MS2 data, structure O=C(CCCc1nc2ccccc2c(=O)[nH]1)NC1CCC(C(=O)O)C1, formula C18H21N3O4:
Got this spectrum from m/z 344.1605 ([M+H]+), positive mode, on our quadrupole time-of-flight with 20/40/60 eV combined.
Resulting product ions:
344.161 : 100 C18H22N3O4+
187.088 : 93 C11H11N2O+
215.083 : 78 C12H11N2O2+
173.072 : 16 C10H9N2O+
214.098 : 15 C12H12N3O+
161.067 : 10
326.150 : 9 C18H20N3O3+
112.076 : 6 C6H10NO+
